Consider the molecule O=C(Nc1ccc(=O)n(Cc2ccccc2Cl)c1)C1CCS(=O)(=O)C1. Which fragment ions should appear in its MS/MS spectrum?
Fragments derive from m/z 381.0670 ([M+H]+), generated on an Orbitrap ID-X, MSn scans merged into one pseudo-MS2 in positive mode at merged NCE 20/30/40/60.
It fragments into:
Strong [>30%]:
125.0150
Medium [5-30%]:
89.0385 / 381.0667 / 98.9995 / 90.0463 / 63.0229 / 72.9839
Weak [<5%]:
65.0385
